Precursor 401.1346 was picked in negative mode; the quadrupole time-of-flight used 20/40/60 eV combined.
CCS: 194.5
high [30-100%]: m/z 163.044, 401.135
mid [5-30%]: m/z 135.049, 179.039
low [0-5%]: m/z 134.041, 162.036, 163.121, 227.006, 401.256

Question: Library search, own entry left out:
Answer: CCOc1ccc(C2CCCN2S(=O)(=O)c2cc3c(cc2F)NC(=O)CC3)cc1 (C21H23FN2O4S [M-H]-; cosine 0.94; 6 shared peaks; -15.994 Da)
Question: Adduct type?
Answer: [M-H]-
Question: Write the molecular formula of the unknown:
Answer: C21H23FN2O3S
Question: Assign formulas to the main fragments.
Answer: 134.041 C8H5FN-
Question: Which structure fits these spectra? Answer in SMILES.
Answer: Cc1cccc(C2CCCN2S(=O)(=O)c2cc3c(cc2F)NC(=O)CC3)c1C
Question: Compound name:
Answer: 6-{[2-(2,3-dimethylphenyl)pyrrolidin-1-yl]sulfonyl}-7-fluoro-1,2,3,4-tetrahydroquinolin-2-one
